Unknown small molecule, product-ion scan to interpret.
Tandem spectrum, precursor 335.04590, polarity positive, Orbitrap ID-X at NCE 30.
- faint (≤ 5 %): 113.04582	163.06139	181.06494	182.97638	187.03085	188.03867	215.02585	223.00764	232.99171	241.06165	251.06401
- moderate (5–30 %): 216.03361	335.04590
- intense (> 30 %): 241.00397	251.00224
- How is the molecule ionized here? [M+H]+
- Ion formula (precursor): C15H13Cl2N4O+
- Which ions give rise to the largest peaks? 251.00224 C13H9Cl2O+; 241.00397 C9H7Cl2N4+; 223.00764 C12H9Cl2+
- Which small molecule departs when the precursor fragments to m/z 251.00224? C2H4N4
- What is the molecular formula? C15H12Cl2N4O
- What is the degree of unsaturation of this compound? 11
- Moieties: benzene ring, furan, aryl chloride
- What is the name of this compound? 5-(3,4-dichlorophenyl)-7-(2-furyl)-4,5,6,7-tetrahydro[1,2,4]triazolo[1,5-a]pyrimidine
- Elucidated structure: Clc1ccc(C2CC(c3ccco3)n3ncnc3N2)cc1Cl
